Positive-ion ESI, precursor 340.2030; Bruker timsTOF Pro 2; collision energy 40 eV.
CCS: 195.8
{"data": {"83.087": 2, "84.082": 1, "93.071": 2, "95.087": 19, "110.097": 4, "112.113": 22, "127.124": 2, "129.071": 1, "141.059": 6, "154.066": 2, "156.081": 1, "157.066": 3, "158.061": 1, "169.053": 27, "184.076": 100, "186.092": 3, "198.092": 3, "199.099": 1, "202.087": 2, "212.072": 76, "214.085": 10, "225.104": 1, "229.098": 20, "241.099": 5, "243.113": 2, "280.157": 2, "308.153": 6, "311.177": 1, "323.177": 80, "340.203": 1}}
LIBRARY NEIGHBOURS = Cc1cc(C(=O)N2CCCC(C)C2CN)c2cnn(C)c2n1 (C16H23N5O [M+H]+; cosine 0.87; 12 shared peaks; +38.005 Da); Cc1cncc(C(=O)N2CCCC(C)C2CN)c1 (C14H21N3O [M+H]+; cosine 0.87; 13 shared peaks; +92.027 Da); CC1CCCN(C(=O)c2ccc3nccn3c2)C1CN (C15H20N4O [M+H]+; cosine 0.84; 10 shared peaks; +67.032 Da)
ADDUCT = [M+H]+
NEUTRAL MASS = 339.1947
FORMULA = C20H25N3O2
FRAGMENTS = 323.177 C20H23N2O2+, 229.098 C13H13N2O2+, 214.085 C13H12NO2+, 212.072 C13H10NO2+, 184.076 C12H10NO+, 169.053 C11H7NO+, 112.113 C7H14N+, 95.087 C7H11+
NEUTRAL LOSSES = H3N (ammonia) to 323.177
GROUPS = amide; methoxy; primary amine; benzene ring; pyridine; piperidine
NAME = 1-{1-[5-(4-methoxyphenyl)pyridine-3-carbonyl]-3-methylpiperidin-2-yl}methanamine
SMILES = COc1ccc(-c2cncc(C(=O)N3CCCC(C)C3CN)c2)cc1
